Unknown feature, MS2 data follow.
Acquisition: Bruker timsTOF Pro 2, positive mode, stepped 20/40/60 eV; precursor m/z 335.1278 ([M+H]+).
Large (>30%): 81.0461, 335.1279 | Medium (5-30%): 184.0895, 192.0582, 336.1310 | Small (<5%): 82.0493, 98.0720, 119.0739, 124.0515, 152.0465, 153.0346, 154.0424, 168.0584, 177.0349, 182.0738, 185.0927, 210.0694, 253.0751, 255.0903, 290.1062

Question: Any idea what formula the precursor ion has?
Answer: C16H20ClN4O2+
Question: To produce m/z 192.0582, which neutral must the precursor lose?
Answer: C5H9N3O2
Question: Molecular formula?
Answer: C16H19ClN4O2
Question: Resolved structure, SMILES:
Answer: CCc1ccc(Cl)c(CC)c1NC(=O)C(=O)NCc1cc[nH]n1
